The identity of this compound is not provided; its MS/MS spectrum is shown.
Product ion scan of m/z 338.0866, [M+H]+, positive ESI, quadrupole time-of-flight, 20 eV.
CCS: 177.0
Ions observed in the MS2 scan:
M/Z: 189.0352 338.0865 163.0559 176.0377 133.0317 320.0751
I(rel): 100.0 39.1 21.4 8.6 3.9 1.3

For [M+H]+ the neutral molecule weighs 338.0866 - 1.0073 = 337.0793.
Neutral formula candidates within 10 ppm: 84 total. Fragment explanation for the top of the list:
C16H14ClF2N3O -0.1 ppm, 100%
C15H14F2N3O2P +0.5 ppm, 100%
C11H11F4N5O3 -1.4 ppm, 100%
C14H10F3N5O2 +2.0 ppm, 100%
C16H16FNO4S +2.7 ppm, 100%
Fragment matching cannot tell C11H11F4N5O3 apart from C16H16FNO4S; the correct formula is C16H16FNO4S (+2.7 ppm, RDBE 9).
Interpretation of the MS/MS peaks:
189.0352 C11H6FO2+, loss of C5H11NO2S
176.0377 C6H10NO3S+, loss of C10H7FO
163.0559 C10H8FO+, loss of C6H9NO3S
133.0317 C5H9O2S+, loss of C11H8FNO2
Each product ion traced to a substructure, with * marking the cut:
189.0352 *C(=O)c1ccc(-c2ccccc2F)o1
176.0377 *C(=O)NCC1CCS(=O)(=O)C1
163.0559 *c1ccc(-c2ccccc2F)o1
133.0317 *CC1CCS(=O)(=O)C1
The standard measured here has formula C16H16FNO4S and structure O=C(NCC1CCS(=O)(=O)C1)c1ccc(-c2ccccc2F)o1.
Stereochemical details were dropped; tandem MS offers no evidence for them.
